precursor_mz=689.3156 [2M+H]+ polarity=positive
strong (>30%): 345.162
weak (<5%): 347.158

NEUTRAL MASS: 344.1536
FORMULA: C19H21FN2O3
INSTRUMENT: Bruker timsTOF Pro 2
COLLISION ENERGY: 20 eV
CCS: 255.2
